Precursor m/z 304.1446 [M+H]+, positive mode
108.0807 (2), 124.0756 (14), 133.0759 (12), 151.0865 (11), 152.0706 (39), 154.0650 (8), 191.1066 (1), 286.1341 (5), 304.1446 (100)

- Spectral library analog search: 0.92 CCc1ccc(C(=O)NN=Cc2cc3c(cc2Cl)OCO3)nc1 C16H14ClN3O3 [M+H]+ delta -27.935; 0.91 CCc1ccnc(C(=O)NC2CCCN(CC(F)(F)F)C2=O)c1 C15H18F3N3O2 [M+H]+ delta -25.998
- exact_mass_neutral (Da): 303.1372
- Molecular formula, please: C19H17N3O
- Identify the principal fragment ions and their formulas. 154.0650 C11H8N+, 151.0865 C8H11N2O+, 133.0759 C8H9N2+
- Translate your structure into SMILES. CCc1ccc(C(=O)NN=Cc2ccc3ccccc3c2)nc1
- Instrument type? Orbitrap ID-X
- Which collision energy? NCE 20
